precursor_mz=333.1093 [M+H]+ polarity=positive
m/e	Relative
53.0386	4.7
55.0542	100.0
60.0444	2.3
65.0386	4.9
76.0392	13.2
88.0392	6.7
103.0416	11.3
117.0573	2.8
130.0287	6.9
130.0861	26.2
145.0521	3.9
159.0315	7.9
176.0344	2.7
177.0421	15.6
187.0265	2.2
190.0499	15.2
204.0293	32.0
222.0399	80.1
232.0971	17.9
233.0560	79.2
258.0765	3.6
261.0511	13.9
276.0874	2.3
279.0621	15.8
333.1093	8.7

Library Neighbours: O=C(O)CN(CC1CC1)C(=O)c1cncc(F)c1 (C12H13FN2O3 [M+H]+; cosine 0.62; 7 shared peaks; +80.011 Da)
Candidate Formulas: C17H12N6O2 (-0.5 ppm), C11H19F3N2O4S (+0.8 ppm), C10H17F4N4O2P (-1.5 ppm), C12H15F3N6S (-3.2 ppm), C16H16N2O6 (+3.6 ppm); 40 CHNOPSFCl formulas within 5 ppm
Formula: C16H16N2O6
Precursor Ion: C16H17N2O6+
Class: Amino acids, peptides, and analogues
Groups: carboxylic acid, amide, benzene ring, pyridine
Smiles: O=C(O)CNC(=O)c1c(O)c2ccccc2n(OCC2CC2)c1=O
Name: Desidustat
Instrument: Orbitrap ID-X, MSn scans merged into one pseudo-MS2
Collision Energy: stepped or merged NCE 15/20/40/60
